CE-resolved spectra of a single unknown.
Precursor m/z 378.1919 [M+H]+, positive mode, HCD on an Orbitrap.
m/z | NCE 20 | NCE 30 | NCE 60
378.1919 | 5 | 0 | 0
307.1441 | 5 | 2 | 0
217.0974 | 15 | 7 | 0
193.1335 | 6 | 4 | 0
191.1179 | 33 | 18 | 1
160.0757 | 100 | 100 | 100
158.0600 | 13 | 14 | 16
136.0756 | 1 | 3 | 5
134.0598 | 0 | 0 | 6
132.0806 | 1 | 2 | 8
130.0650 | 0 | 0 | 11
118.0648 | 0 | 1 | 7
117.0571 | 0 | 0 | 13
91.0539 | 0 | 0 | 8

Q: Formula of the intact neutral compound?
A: C21H23N5O2
Q: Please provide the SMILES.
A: n1nn(-c2ccc(C)cc2)cc1C(=O)N1CCN(c2cccc(OC)c2)CC1
Q: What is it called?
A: 1-(3-methoxyphenyl)-4-[1-(4-methylphenyl)-1H-1,2,3-triazole-4-carbonyl]piperazine
